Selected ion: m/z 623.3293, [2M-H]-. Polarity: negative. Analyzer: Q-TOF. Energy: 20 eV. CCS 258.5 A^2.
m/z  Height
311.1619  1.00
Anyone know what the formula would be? C15H24N2O5
State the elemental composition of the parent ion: C30H47N4O10-
Label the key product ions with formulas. 311.1619 C15H23N2O5-
